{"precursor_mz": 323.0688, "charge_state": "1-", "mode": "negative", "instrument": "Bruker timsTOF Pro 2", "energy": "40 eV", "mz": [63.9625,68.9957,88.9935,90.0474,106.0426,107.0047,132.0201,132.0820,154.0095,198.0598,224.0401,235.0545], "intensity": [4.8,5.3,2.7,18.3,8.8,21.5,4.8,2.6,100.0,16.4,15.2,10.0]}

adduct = [M-H]-
formula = C12H15F3N2O3S
precursor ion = C12H14F3N2O3S-
fragments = 235.0545 C11H11N2O2S-, 224.0401 C10H10NO3S-, 198.0598 C9H12NO2S-, 90.0474 C7H6-, 68.9957 CF3-, 63.9625 O2S-
groups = amide, sulfonamide, benzene ring, trifluoromethyl
smiles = C(C(=O)NCC(F)(F)F)c1ccc(S(=O)(=O)NCC)cc1
name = 2-[4-(ethylsulfamoyl)phenyl]-N-(2,2,2-trifluoroethyl)acetamide
